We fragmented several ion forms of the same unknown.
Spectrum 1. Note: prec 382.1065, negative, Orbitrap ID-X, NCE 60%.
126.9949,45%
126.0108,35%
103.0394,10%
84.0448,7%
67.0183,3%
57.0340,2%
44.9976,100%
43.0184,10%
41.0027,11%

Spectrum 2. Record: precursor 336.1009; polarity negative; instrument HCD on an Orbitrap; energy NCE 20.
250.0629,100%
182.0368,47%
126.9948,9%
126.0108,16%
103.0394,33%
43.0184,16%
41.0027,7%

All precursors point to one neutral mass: 337.1083 from 382.1065 as [M+HCOO]-; 337.1082 from 336.1009 as [M-H]-.
Chemical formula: C17H20ClNO4
Assign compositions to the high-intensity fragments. from the [M+HCOO]- precursor, 84.0448 C4H6NO-; 43.0184 C2H3O-; 41.0027 C2HO-
SMILES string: CC(C)(Oc1ccc(Cl)cc1)C(=O)NCCC(O)c1ccco1
